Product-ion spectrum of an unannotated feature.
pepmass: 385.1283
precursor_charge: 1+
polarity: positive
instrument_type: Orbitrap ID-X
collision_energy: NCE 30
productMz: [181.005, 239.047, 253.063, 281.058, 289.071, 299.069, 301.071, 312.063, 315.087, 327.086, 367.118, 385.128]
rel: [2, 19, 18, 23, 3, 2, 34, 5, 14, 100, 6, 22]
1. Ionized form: [M+H]+
2. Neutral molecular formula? C21H20O7
3. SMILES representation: COc1c2c(c(O)c3c(=O)c4c(OC)cccc4oc13)C1CCCC(C)(O2)O1
